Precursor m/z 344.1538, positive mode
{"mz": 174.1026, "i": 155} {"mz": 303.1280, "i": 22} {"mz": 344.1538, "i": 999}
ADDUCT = [M+H]+
FORMULA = C17H21N5OS
FRAGMENTS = 174.1026 C10H12N3+
GROUPS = amide; thiazole
SMILES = c1(C(=O)N(C)C2CN(c3cc4c(nn3)CCC4)C2)sc(C)nc1C
INSTRUMENT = Orbitrap ID-X
COLLISION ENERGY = NCE 20
